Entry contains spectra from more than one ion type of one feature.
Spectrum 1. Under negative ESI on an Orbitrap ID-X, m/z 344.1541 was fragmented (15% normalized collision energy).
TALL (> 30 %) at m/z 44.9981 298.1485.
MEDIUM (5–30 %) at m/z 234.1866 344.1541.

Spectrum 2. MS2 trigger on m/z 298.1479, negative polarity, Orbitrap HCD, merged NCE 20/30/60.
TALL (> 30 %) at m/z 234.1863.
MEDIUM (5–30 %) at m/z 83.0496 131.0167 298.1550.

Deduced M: 299.1559 from 344.1541 as [M+HCOO]-; 299.1552 from 298.1479 as [M-H]-.
Question: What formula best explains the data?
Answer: C15H25NO3S
Question: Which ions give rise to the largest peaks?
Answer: from the [M+HCOO]- precursor, 298.1485 C15H24NO3S-; 234.1866 C15H24NO-
Question: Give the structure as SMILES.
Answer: CCC(NC(=O)CC1C=CS(=O)(=O)C1)C1CCCCC1
